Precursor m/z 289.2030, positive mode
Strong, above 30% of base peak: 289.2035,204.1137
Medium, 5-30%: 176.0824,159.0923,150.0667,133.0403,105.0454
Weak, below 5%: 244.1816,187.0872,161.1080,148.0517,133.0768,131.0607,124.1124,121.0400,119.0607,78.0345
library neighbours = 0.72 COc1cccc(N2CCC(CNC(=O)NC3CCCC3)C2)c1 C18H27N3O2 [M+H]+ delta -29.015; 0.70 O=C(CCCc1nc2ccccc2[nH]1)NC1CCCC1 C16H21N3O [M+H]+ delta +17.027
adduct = [M+H]+
formula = C16H24N4O
precursor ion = C16H25N4O+
smiles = NC(=O)c1cc(N2CCC(N3CCCCC3)CC2)ccn1
instrument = Bruker timsTOF Pro 2
collision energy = 20/40/60 eV combined
ccs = 167.8
